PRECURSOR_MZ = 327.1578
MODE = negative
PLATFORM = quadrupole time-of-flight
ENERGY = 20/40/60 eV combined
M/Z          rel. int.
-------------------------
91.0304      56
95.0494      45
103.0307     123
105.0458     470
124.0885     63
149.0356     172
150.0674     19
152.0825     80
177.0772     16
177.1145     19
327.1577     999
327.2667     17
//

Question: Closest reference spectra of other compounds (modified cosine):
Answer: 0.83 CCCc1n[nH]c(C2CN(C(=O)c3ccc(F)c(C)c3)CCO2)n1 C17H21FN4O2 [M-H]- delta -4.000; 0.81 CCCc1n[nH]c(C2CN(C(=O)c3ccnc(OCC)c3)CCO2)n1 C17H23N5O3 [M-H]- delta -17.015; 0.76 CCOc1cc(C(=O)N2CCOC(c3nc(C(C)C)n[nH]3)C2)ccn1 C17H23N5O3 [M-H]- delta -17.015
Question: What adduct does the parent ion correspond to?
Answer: [M-H]-
Question: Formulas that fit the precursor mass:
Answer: C16H20N6O2 (+0.9 ppm), C14H30FO3PS (+4.1 ppm), C18H29ClOS (+7.0 ppm); 41 CHNOPSFCl formulas within 10 ppm
Question: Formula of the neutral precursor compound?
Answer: C16H20N6O2
Question: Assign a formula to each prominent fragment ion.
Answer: 152.0825 C7H10N3O-, 124.0885 C6H10N3-, 105.0458 C6H5N2-, 103.0307 C6H3N2-, 91.0304 C5H3N2-
Question: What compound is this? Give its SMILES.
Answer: CCCc1n[nH]c(C2CN(C(=O)c3cc(C#N)cn3C)CCO2)n1
